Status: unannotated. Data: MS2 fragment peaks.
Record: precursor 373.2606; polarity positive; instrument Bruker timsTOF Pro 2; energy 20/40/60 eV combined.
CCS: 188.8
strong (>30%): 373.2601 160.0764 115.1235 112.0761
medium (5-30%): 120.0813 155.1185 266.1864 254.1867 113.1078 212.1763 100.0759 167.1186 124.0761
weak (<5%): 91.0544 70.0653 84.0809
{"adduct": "[M+H]+", "precursor_ion": "C21H33N4O2+", "fragments": "160.0764 C10H10NO+, 155.1185 C8H15N2O+, 120.0813 C8H10N+, 115.1235 C6H15N2+, 112.0761 C6H10NO+", "formula": "C21H32N4O2", "name": "3-[(2-methylphenyl)amino]-1-{4-[2-oxo-2-(pyrrolidin-1-yl)ethyl]-1,4-diazepan-1-yl}propan-1-one", "smiles": "C1CN(CC(=O)N2CCCC2)CCN(C(=O)CCNc2ccccc2C)C1"}
